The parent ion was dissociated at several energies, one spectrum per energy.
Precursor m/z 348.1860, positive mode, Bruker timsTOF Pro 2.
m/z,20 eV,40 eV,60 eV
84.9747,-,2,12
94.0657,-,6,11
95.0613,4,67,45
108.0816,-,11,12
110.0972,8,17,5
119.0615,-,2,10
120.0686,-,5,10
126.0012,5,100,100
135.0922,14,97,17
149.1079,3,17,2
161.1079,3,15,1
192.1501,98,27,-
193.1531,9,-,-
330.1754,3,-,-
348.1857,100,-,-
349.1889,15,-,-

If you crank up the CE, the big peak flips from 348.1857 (C17H26N5OS+) to 126.0012 (C5H4NOS+).
ADDUCT	[M+H]+
FORMULA	C17H25N5OS
SMILES	Cc1nscc1C(=O)N(C)CC1CCCN(C)C1c1cnn(C)c1
